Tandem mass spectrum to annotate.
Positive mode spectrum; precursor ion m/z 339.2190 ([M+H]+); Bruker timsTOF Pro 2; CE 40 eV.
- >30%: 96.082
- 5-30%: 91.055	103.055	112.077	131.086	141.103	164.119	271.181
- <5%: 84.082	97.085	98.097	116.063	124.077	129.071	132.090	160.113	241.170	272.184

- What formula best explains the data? C20H26N4O
- Give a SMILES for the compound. C1CC1(CNC(=O)CN1CCCC1Cn1cccn1)c1ccccc1
